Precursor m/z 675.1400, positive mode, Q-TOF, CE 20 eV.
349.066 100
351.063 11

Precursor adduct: [2M+Na]+. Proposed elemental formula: C14H18N2O3S2. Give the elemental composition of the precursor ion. C28H36N4NaO6S4+.
